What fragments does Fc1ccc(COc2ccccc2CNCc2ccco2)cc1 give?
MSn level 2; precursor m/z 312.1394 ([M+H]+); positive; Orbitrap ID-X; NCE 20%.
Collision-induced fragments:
109.0448; 999 | 215.0871; 837 | 81.0334; 290 | 312.1399; 29 |
187.0754; 25 | 110.0600; 23 | 295.1135; 22 | 107.0491; 21
